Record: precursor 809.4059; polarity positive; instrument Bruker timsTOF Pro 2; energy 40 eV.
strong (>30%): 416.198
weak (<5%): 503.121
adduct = [2M+Na]+
formula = C20H31N3O3S
